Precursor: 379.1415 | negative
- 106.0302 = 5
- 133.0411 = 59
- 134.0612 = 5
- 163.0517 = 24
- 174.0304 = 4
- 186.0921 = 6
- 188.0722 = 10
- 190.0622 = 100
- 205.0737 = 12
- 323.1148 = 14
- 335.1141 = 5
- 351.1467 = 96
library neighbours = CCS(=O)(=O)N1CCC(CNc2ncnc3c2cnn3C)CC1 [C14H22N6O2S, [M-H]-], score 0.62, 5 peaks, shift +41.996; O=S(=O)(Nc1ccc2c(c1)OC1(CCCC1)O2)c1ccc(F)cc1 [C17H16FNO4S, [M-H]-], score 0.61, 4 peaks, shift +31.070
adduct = [M-H]-
candidate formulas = C20H20N4O4 (+0.8 ppm), C14H21N8O3P (+3.6 ppm), C19H31Cl2FS (-5.2 ppm), C14H25ClN4O6 (+6.6 ppm), C11H23F3N4O7 (-8.2 ppm); 108 CHNOPSFCl formulas within 10 ppm
formula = C20H20N4O4
neutral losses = CO (carbon monoxide) to 351.1467
rdbe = 13
smiles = CC1CCN(C(=O)c2ccc3c(=O)n(C)c(=O)n(C)c3n2)c2c(O)cccc21
instrument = Bruker timsTOF Pro 2
collision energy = 40 eV
ccs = 185.3
